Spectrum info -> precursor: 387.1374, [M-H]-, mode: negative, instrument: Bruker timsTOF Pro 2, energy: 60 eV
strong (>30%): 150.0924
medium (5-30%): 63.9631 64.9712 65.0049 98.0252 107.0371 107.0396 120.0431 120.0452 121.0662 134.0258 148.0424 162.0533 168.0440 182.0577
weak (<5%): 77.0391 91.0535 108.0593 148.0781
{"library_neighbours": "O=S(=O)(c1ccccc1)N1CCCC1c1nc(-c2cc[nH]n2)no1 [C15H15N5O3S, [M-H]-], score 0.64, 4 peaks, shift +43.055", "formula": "C20H24N2O4S", "fragments": "65.0049 C4HO-; 64.9712 HO2S-; 63.9631 O2S-", "groups": "amide, sulfonamide, benzene ring, piperidine, furan", "smiles": "O=C(NC1(c2ccccc2)CCC1)c1ccc(S(=O)(=O)N2CCCCC2)o1"}
